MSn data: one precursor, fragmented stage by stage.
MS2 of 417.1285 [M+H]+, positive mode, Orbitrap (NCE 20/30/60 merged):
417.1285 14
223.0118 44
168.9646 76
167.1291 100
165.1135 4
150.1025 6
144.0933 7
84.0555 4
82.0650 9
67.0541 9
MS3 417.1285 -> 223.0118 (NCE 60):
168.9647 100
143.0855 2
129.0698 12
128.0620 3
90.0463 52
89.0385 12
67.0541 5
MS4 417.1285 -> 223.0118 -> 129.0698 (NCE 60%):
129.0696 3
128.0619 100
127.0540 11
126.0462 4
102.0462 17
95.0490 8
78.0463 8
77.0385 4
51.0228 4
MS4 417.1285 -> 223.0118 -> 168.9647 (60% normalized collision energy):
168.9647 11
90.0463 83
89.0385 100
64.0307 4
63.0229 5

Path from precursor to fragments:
C20H26BrN4O+ -(C9H14N4O)-> C11H12Br+ -(C4H6)-> C7H6Br+
Chemical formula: C20H25BrN4O. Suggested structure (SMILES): Cn1cnnc1C1CCN(C(=O)C2(c3cccc(Br)c3)CCCC2)CC1.
